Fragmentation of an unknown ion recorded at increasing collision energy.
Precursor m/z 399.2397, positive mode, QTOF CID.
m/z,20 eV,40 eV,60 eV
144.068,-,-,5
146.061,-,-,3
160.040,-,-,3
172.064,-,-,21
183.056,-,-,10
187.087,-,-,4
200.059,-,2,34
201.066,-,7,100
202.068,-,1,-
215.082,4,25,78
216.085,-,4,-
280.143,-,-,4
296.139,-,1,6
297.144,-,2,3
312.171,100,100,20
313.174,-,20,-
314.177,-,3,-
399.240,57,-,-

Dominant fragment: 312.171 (C18H22N3O2+) at low energy, 201.066 (C11H9N2O2+) at high energy.
Adduct: [M+H]+
Formula: C22H30N4O3
Smiles: C1(CN2CCOCC2)CCCCN1C(=O)c1cnn(-c2ccccc2OC)c1C
